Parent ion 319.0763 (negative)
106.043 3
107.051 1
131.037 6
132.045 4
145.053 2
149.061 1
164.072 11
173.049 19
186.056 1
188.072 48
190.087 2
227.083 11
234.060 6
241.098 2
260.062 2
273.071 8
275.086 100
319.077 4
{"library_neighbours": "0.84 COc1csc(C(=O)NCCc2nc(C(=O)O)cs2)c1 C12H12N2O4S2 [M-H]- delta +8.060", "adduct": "[M-H]-", "neutral_mass": "320.0831", "formula": "C15H16N2O4S", "groups": "carboxylic acid, amide, methoxy, benzene ring, thiazole", "smiles": "COc1cc(C(=O)NCCc2nc(C(=O)O)cs2)ccc1C", "instrument": "Bruker timsTOF Pro 2", "collision_energy": "stepped 20/40/60 eV", "ccs": "177.1"}
